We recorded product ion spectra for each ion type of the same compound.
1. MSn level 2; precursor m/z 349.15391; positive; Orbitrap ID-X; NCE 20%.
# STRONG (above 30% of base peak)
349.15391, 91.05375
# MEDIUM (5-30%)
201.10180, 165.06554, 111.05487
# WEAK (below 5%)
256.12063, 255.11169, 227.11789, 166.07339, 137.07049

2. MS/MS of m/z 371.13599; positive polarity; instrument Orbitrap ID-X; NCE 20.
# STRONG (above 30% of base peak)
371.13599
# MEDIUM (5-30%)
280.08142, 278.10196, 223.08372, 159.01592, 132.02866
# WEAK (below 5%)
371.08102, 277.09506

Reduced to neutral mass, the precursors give 348.1466 from 349.15391 as [M+H]+, 348.1468 from 371.13599 as [M+Na]+.
FORMULA	C21H20N2O3
FRAGMENTS	from the [M+H]+ precursor, 201.10180 C12H13N2O+, 166.07339 C8H10N2O2+, 165.06554 C8H9N2O2+, 111.05487 C5H7N2O+, 91.05375 C7H7+
SMILES	CC(Oc1ccccc1)C(=O)Nc1ncccc1OCc1ccccc1
